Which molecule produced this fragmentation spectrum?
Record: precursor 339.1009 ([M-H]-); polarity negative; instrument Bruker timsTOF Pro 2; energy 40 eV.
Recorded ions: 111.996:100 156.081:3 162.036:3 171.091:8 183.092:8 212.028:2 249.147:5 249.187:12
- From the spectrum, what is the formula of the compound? C18H17ClN4O
- Molecular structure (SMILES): CCc1c(NC(=O)c2ccncc2Cl)cnn1-c1ccccc1C
